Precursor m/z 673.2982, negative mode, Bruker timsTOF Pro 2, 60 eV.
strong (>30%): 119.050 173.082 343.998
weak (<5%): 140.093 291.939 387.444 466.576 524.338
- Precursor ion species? [2M-H]-
- Candidate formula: C18H19N5O2
- Assign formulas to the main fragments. 119.050 C8H7O-
- What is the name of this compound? 1-[(1S)-1-(3-hydroxyphenyl)ethyl]-3-[1-(4-methylpyridin-2-yl)-1H-pyrazol-5-yl]urea
- Which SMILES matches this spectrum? Cc1ccnc(-n2nccc2NC(=O)NC(C)c2cccc(O)c2)c1
